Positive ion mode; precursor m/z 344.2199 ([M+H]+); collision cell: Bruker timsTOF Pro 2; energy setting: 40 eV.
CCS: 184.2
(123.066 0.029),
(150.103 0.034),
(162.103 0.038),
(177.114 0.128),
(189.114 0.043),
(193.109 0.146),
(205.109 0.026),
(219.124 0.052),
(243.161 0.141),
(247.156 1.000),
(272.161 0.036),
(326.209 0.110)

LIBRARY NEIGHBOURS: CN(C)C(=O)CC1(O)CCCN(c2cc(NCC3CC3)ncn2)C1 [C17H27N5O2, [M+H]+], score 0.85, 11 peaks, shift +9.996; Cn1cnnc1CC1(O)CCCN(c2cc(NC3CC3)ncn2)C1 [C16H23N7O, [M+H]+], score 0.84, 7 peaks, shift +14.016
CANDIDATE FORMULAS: C19H28F3NO (+0.9 ppm), C17H25N7O (+1.6 ppm), C10H30N7O4P (+8.5 ppm); 24 CHNOPSFCl formulas within 10 ppm
FORMULA: C17H25N7O
RDBE: 9
GROUPS: alcohol, piperidine, pyrimidine
SMILES: C1N(c2cc(NCC3CC3)ncn2)CCCC1(O)Cc1nncn1C
